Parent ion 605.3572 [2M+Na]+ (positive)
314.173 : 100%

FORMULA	C17H25NO3
INSTRUMENT	Bruker timsTOF Pro 2
COLLISION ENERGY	40 eV
CCS	237.9
